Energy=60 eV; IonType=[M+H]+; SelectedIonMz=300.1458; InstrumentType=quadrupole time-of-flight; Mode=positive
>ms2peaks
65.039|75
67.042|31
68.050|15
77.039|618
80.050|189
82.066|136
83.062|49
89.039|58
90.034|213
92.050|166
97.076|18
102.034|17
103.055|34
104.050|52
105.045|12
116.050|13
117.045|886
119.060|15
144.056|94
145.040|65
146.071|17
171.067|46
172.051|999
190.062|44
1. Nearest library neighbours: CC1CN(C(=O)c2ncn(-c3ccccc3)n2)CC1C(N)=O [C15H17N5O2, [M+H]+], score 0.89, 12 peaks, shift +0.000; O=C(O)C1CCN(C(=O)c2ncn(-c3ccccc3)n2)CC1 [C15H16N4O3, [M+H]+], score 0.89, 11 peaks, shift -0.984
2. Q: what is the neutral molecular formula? C15H17N5O2
3. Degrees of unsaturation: 10
4. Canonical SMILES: O=C(c1ncn(-c2ccccc2)n1)N1CC(NC2COC2)C1
